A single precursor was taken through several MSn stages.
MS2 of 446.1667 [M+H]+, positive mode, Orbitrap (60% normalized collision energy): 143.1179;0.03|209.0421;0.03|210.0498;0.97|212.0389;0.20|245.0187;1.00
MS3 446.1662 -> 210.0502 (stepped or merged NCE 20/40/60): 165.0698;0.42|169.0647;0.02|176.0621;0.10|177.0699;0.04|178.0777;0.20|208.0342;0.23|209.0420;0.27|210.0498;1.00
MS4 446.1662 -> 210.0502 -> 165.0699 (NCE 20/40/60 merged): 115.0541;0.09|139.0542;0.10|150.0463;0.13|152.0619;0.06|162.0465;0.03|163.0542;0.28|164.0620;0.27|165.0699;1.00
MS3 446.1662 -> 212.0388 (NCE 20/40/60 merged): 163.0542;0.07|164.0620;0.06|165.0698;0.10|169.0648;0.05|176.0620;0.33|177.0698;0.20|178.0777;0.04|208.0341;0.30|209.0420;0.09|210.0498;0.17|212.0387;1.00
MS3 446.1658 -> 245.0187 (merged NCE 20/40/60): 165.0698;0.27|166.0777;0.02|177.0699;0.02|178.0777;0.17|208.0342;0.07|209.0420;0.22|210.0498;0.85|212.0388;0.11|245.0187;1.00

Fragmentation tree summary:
C23H29ClN3O2S+ -(C9H19ClN3O2)-> C14H10S+ -(CHS)-> C13H9+
C23H29ClN3O2S+ -(C9H20N3O2S)-> C14H9Cl+
C23H29ClN3O2S+ -(C9H19N3O2)-> C14H10ClS+
Candidate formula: C23H28ClN3O2S. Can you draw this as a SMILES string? C1(OCCN2CCN(CCC(N)=O)CC2)Cc2cc(Cl)ccc2Sc2ccccc21.
